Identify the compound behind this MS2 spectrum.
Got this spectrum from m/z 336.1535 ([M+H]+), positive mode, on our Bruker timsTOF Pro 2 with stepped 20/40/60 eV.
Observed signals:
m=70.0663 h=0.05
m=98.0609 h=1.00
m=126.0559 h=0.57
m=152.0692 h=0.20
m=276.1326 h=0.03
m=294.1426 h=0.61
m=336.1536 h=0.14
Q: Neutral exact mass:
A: 335.1457
Q: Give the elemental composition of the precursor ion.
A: C14H21F3N3O3+
Q: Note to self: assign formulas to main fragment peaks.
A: 294.1426 C12H19F3N3O2+; 152.0692 C6H9F3N+; 98.0609 C5H8NO+; 70.0663 C4H8N+
Q: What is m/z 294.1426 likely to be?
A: C12H19F3N3O2+
Q: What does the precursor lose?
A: C2H2O (ketene) to 294.1426
Q: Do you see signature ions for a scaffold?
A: 70.0663 = pyrrolinium (proline/pyrrolidine immonium)
Q: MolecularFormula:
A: C14H20F3N3O3
Q: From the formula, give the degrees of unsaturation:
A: 5
Q: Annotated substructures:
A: amide, lactam, piperidine, trifluoromethyl
Q: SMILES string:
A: CC(=O)N1CC(NC(=O)CN2CCCC2=O)CCC1C(F)(F)F
